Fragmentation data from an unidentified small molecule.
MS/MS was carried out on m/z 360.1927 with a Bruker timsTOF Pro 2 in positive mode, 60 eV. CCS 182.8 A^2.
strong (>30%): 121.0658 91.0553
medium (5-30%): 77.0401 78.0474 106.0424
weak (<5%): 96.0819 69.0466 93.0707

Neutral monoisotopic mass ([M+H]+): 360.1927 - 1.0073 = 359.1854 Da
Mass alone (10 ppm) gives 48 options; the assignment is C19H25N3O4, error +2.6 ppm, RDBE 9.
Main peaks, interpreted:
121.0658 C8H9O+, loss of C11H17N3O3
91.0553 C7H7+, loss of C12H19N3O4; benzyl/tropylium
78.0474 C6H6+, loss of C13H20N3O4
77.0401 C6H5+, loss of C13H21N3O4; phenyl
Fragment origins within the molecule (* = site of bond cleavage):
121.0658 *Cc1cccc(OC)c1
91.0553 *Cc1cccc(*)c1
78.0474 *c1cccc(*)c1
77.0401 *c1cccc(*)c1
Identified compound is rac-N-[(1R,2R)-2-hydroxy-4-[(1H-imidazol-1-yl)methyl]cyclopentyl]-2-[(3-methoxyphenyl)methoxy]acetamide; C19H25N3O4; COc1cccc(COCC(=O)NC2CC(Cn3ccnc3)CC2O)c1
